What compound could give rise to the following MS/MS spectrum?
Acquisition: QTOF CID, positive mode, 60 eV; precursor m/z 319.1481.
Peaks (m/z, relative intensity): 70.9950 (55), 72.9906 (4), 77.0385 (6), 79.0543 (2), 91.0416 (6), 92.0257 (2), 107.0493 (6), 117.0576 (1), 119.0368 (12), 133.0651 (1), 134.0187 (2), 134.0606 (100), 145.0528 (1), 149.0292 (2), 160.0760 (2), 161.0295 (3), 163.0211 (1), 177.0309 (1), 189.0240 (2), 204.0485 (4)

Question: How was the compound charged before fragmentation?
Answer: [M+H]+
Question: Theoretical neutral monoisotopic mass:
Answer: 318.1402
Question: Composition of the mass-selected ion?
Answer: C17H23N2O2S+
Question: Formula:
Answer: C17H22N2O2S
Question: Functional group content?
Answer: methoxy; secondary amine; benzene ring; thiazole
Question: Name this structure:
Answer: {[2-(3-methoxyphenyl)-1,3-thiazol-4-yl]methyl}[1-(oxolan-2-yl)ethyl]amine
Question: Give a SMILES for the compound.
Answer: COc1cccc(-c2nc(CNC(C)C3CCCO3)cs2)c1
